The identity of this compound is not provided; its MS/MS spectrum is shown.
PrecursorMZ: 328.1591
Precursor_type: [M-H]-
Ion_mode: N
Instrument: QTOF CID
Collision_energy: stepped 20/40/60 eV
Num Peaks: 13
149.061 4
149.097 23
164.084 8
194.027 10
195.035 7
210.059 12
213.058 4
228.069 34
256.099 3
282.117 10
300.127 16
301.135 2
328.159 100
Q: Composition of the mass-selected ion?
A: C16H26NO4S-
Q: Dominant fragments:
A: 300.127 C14H22NO4S-; 282.117 C14H20NO3S-; 228.069 C10H14NO3S-; 210.059 C10H12NO2S-; 149.097 C10H13O-
Q: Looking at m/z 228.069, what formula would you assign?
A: C10H14NO3S-
Q: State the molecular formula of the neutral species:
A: C16H27NO4S
Q: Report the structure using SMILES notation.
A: C(C)C(CO)NS(=O)(=O)c1cc(C(C)C)c(C)cc1OCC
